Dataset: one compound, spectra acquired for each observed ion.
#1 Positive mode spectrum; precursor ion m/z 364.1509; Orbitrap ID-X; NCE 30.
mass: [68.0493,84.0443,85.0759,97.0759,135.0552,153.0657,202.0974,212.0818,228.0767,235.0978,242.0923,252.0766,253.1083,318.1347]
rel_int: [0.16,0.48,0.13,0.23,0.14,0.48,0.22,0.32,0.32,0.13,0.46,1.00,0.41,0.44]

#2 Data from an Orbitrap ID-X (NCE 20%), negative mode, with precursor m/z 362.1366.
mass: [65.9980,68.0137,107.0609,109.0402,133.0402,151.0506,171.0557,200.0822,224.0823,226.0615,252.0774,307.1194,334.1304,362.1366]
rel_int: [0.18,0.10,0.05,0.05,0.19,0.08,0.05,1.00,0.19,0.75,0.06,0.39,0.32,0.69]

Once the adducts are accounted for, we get 363.1436 from 364.1509 as [M+H]+; 363.1439 from 362.1366 as [M-H]-.
Question: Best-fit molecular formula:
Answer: C18H17N7O2
Question: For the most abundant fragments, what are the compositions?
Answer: from the [M+H]+ precursor, 228.0767 C12H10N3O2+; 212.0818 C12H10N3O+; 202.0974 C11H12N3O+; 68.0493 C4H6N+
Question: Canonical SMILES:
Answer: c1ccc(NC(=O)c2cn(CCCC#N)nn2)cc1-c1nc(C)cc(=O)[nH]1
